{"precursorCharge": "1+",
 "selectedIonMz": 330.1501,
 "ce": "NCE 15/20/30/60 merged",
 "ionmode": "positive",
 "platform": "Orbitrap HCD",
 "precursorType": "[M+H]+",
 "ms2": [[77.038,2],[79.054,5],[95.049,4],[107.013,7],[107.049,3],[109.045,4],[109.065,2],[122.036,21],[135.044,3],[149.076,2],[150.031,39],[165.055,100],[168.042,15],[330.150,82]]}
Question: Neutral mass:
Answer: 329.1427
Question: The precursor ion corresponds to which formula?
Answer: C19H21FNO3+
Question: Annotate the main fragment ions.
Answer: 165.055 C9H9O3+; 150.031 C8H6O3+; 122.036 C7H6O2+; 109.045 C7H6F+; 79.054 C6H7+
Question: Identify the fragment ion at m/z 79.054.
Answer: C6H7+
Question: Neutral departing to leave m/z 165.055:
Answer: C10H12FN
Question: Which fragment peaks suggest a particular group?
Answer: 135.044 = methylenedioxybenzyl or methoxybenzoyl, 109.045 = fluorobenzyl, 77.038 = phenyl
Question: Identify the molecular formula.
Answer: C19H20FNO3
Question: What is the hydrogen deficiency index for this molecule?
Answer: 10
Question: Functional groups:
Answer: amide, methoxy, benzene ring, pyrrolidine, aryl fluoride
Question: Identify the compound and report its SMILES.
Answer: COc1cccc(OC)c1C(=O)N1CCC(c2cccc(F)c2)C1
